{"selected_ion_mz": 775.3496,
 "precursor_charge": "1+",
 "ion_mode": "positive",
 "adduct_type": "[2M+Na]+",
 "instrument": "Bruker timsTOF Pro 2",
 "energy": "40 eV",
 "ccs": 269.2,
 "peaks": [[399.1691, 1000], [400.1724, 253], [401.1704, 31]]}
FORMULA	C23H24N2O3
